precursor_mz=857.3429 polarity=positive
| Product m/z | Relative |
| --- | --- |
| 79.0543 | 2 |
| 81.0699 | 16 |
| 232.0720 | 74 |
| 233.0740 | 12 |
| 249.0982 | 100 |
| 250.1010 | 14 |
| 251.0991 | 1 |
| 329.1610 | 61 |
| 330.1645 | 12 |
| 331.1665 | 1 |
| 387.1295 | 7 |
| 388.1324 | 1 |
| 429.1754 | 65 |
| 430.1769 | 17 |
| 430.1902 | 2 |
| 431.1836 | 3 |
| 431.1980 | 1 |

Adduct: [2M+H]+
Neutral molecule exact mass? 428.1671
What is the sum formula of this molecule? C19H23F3N4O4
Annotated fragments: 329.1610 C17H21N4O3+, 249.0982 C11H13N4O3+, 232.0720 C11H10N3O3+, 81.0699 C6H9+
Unsaturation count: 9
Please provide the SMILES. CCCn1c(=O)[nH]c(=O)c2cc(C(=O)NC3CCCC(OCC(F)(F)F)C3)cnc21
What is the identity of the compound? 2,4-dioxo-1-propyl-N-[3-(2,2,2-trifluoroethoxy)cyclohexyl]-1H,2H,3H,4H-pyrido[2,3-d]pyrimidine-6-carboxamide
MS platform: Bruker timsTOF Pro 2
CE: 60 eV
Collision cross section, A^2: 278.5
